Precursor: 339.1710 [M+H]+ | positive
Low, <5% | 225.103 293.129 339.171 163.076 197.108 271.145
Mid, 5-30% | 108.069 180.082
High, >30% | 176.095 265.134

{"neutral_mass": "338.1630", "candidate_formulas": "C13H28ClN4O2P (-0.3 ppm), C12H24ClFN6O2 (+1.2 ppm), C20H22N2O3 (+2.0 ppm), C13H19FN8O2 (+6.6 ppm), C13H27FN4OS2 (+8.0 ppm); 46 CHNOPSFCl formulas within 10 ppm", "formula": "C20H22N2O3", "fragments": "265.134 C17H17N2O+; 176.095 C10H12N2O+; 108.069 C6H8N2+", "rdbe": "11", "smiles": "CCOC(=O)C(Nc1ccc(NC(=O)C2CC2)cc1)c1ccccc1", "instrument": "Bruker timsTOF Pro 2", "collision_energy": "20 eV", "ccs": "190.8"}
